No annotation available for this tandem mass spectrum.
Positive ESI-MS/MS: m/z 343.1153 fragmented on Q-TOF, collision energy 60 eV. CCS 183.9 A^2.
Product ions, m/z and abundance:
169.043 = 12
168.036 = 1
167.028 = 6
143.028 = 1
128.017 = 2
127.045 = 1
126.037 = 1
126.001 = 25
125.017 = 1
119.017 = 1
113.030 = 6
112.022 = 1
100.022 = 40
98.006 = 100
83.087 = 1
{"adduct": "[M+H]+", "formula": "C15H22N2O3S2", "smiles": "Cc1ncc(C(=O)N(C2CCCCC2)C2CCS(=O)(=O)C2)s1"}
